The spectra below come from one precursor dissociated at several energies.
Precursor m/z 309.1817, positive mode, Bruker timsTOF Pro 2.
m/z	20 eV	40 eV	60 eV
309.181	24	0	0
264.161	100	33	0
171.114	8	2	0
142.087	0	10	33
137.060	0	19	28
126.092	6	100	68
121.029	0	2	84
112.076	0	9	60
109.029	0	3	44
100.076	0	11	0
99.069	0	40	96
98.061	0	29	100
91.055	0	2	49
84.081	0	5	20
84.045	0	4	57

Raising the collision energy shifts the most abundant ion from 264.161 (C15H22NO3+) to 98.061 (C5H8NO+).
ADDUCT	[M+H]+
FRAGMENTS	264.161 C15H22NO3+; 142.087 C7H12NO2+; 137.060 C8H9O2+; 126.092 C7H12NO+; 121.029 C7H5O2+; 112.076 C6H10NO+; 109.029 C6H5O2+; 100.076 C5H10NO+
FORMULA	C16H24N2O4
SMILES	CCOc1ccccc1OCCN1CCOC(C)C1C(N)=O
